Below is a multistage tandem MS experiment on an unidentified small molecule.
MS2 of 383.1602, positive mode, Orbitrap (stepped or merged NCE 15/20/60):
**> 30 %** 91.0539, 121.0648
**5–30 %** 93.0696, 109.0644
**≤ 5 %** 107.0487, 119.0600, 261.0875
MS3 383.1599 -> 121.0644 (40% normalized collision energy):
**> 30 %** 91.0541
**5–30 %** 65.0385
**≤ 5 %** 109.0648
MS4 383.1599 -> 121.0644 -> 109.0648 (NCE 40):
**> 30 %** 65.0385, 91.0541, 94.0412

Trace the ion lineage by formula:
C21H23N2O5+ -(C13H14N2O4)-> C8H9O+ -(C)-> C7H9O+
{"adduct": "[M+H]+", "formula": "C21H22N2O5", "smiles": "COc1ccccc1CN(CC1CCCO1)C(=O)c1cccc2[nH]c(=O)oc12"}
